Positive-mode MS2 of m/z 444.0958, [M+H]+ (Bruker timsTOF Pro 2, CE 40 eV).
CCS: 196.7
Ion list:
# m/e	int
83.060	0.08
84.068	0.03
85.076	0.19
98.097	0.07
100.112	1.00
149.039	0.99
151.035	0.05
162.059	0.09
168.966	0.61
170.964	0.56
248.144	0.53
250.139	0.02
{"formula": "C18H26BrN3O3S", "smiles": "c1(CC(=O)N2CCN(S(=O)(=O)N3CCCCCC3)CC2)ccc(Br)cc1"}
